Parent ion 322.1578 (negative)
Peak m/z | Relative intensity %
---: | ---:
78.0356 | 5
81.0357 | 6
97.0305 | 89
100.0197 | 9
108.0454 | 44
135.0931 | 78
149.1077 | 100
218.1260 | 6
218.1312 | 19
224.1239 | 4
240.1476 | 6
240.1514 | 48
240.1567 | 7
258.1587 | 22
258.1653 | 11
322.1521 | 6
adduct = [M-H]-
candidate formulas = C16H22FN3O3 (+1.7 ppm), C16H25N3O2S (-5.2 ppm), C9H25N9S2 (-7.3 ppm); 27 CHNOPSFCl formulas within 10 ppm
formula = C16H22FN3O3
smiles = Cn1nc(C2CCCC2)cc1C(=O)N1CCC(C(F)C(=O)O)C1
instrument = Bruker timsTOF Pro 2
collision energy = 40 eV
ccs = 184.9
